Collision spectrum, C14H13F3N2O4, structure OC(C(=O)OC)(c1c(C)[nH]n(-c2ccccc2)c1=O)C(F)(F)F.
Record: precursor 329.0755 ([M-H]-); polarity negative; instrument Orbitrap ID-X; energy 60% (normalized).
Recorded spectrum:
52.019 (3), 68.995 (100), 80.013 (4), 131.061 (4), 133.040 (5), 141.045 (5), 155.060 (4), 172.063 (5), 173.070 (3), 199.050 (11), 219.056 (12), 269.052 (3)
